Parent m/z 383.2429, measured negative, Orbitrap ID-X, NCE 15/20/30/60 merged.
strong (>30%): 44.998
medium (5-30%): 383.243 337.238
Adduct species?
[M+HCOO]-
Neutral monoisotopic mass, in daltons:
338.2457
Formula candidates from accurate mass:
C15H35ClN4O2 (-0.5 ppm), C13H31FN6O3 (+1.6 ppm), C18H36F2OS (-2.4 ppm), C20H34O4 (-3.0 ppm), C18H33F3O2 (+4.2 ppm); 8 CHNOPSFCl formulas within 5 ppm
Anyone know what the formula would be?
C20H34O4
Determine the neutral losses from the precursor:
CH2O2 (formic acid from the adduct) to 337.238
How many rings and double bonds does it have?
4
Which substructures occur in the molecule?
ketone; alcohol
What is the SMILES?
CC1=CC(=O)C2C(C)(C)CCCC2(C)C1CCC(C)(O)C(O)CO
